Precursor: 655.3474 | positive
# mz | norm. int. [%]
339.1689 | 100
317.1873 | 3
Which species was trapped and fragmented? [2M+Na]+
Neutral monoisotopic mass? 316.1787
Determine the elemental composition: C18H24N2O3
Composition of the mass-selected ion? C36H48N4NaO6+
Which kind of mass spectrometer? Bruker timsTOF Pro 2
Energy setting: 20/40/60 eV combined
CCS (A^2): 247.7
